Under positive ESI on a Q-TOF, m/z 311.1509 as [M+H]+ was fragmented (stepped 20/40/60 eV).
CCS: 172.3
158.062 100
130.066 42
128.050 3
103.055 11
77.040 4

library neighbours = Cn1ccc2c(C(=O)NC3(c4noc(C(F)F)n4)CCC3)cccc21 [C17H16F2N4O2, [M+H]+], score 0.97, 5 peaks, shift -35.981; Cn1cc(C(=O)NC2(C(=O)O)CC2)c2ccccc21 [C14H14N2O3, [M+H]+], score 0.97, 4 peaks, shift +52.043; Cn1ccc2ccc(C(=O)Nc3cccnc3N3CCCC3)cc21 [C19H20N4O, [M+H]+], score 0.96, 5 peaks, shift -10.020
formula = C17H18N4O2
diagnostic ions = 77.040 = phenyl
smiles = Cc1nc(C2(NC(=O)c3cccc4c3ccn4C)CCC2)no1
